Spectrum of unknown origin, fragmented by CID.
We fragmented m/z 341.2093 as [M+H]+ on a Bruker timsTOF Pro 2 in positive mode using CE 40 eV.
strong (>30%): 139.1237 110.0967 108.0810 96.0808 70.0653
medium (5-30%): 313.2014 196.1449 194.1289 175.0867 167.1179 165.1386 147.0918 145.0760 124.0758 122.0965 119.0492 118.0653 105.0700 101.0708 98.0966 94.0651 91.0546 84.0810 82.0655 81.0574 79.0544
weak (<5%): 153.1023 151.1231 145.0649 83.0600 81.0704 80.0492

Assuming [M+H]+, what neutral mass results? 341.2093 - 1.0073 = 340.2020 Da.
Within 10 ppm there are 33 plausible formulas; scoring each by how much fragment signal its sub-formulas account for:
C15H25FN6O2 -0.8 ppm, 99%
C16H29N4O2P -2.3 ppm, 99%
C18H24N6O +2.5 ppm, 100%
Taking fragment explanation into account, C18H24N6O ranks highest (+2.5 ppm; RDBE 10).
Fragment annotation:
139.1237 C8H15N2+, loss of C10H10N4O
122.0965 C8H12N+, loss of C10H13N5O
119.0492 C8H7O+, loss of C10H18N6
110.0967 C7H12N+, loss of C11H13N5O
108.0810 C7H10N+, loss of C11H15N5O
96.0808 C6H10N+, loss of C12H15N5O
70.0653 C4H8N+, loss of C14H17N5O; pyrrolinium (proline/pyrrolidine immonium)
Match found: C18H24N6O / Cc1ccc(-c2nnn(CC(=O)N3CC4CN(C)CC4(C)C3)n2)cc1
